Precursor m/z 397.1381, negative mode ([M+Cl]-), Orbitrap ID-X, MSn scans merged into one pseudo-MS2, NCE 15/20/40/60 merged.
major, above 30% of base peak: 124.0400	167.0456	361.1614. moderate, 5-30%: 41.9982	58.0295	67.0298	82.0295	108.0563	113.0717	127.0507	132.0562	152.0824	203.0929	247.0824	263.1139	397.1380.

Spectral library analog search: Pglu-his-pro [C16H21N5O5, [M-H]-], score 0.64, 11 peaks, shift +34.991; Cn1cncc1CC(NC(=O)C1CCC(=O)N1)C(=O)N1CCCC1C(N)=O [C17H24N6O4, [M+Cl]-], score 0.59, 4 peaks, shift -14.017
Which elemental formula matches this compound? C16H22N6O4
What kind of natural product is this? Amino acids and Peptides / Small peptides / Tripeptides
What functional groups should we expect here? amide, lactam, pyrrolidine, imidazole
Compound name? protirelin
Best-matching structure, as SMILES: NC(=O)C1CCCN1C(=O)C(Cc1cnc[nH]1)NC(=O)C1CCC(=O)N1
